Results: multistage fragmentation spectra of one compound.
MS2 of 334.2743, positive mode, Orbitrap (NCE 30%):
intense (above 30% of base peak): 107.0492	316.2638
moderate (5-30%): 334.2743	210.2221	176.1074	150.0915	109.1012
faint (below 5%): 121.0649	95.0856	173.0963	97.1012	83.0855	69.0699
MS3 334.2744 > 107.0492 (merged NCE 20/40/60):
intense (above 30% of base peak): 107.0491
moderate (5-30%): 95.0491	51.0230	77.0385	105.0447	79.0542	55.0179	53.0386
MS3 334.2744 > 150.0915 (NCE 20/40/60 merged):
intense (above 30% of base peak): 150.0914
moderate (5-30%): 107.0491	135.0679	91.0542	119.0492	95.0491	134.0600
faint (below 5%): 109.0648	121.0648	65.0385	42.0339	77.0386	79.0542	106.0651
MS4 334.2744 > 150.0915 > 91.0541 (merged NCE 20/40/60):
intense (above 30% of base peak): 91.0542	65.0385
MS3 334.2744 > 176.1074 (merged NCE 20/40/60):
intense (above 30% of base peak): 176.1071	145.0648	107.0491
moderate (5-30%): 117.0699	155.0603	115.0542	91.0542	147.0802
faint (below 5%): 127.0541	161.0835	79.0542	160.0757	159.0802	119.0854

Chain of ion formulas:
C21H36NO2+ -(C14H29NO)-> C7H7O+
C21H36NO2+ -(C12H24O)-> C9H12NO+ -(C2H5NO)-> C7H7+
C21H36NO2+ -(C10H22O)-> C11H14NO+
- Precursor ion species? [M+H]+
- Formula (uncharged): C21H35NO2
- Which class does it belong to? Benzenoids > Benzene and substituted derivatives > Phenethylamines
- Biosynthetic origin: Alkaloids > Peptide alkaloids
- Output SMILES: CCC(C)CC(C)C=CCCC(O)C(Cc1ccc(O)cc1)NC
- Identify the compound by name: 4-[(E)-3-Hydroxy-8,10-dimethyl-2-(methylamino)dodec-6-enyl]phenol
